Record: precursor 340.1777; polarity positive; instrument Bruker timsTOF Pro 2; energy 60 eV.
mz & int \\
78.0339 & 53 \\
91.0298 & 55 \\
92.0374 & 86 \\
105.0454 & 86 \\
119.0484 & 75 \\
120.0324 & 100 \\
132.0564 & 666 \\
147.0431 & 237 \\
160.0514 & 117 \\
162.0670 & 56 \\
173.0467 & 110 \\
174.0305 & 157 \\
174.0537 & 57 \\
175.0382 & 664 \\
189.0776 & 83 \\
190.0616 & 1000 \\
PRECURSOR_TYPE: [M+H]+
Neutral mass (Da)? 339.1695
Molecular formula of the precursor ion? C18H22N5O2+
Annotate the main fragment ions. 190.0616 C9H8N3O2+; 189.0776 C9H9N4O+; 175.0382 C8H5N3O2+; 174.0305 C8H4N3O2+; 173.0467 C8H5N4O+; 162.0670 C8H8N3O+; 160.0514 C8H6N3O+; 132.0564 C7H6N3+
Fragment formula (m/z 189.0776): C9H9N4O+
Precursor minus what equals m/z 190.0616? C9H14N2
Formula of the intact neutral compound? C18H21N5O2
Determine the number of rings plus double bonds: 11
Identify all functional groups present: amide, methoxy, aniline nitrogen, benzene ring, pyridine, pyrazole
Translate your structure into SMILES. COc1c(C(=O)NC(C)CNc2ccccc2)cnc2c1cnn2C
